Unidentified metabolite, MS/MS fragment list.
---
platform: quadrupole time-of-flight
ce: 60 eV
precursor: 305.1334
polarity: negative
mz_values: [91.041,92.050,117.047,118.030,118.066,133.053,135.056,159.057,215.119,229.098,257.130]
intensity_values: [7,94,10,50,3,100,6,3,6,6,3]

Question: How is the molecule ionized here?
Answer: [M-H]-
Question: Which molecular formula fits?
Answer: C16H22N2O2S
Question: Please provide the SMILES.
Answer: c1cc(C(=O)NC2CCCCC2SC)ccc1NC(C)=O
